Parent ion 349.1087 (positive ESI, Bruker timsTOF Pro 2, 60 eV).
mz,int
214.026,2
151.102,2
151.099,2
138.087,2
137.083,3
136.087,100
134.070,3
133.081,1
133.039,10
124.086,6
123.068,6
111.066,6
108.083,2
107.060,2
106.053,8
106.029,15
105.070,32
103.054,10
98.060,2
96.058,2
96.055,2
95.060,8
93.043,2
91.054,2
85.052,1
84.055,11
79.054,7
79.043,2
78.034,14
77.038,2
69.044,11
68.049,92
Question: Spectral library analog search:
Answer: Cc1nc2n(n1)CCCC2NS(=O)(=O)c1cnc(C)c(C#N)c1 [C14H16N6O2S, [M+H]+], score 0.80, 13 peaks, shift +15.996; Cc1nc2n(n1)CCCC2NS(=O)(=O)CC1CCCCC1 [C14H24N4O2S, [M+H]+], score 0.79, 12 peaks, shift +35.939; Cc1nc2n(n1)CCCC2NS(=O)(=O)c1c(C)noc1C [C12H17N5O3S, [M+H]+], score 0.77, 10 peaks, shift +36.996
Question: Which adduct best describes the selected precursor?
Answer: [M+H]+
Question: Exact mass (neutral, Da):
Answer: 348.1005
Question: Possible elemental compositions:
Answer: C11H23ClF2N4S2 (-1.9 ppm), C14H16N6O3S (+2.8 ppm), C12H18FN4O5P (+4.4 ppm); 105 CHNOPSFCl formulas within 10 ppm
Question: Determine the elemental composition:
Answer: C14H16N6O3S
Question: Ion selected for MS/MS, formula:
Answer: C14H17N6O3S+
Question: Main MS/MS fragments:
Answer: 136.087 C7H10N3+, 84.055 C3H6N3+, 68.049 C4H6N+
Question: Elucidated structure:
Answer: Cc1nc2n(n1)CCCC2NS(=O)(=O)c1cnc2onc(C)c2c1
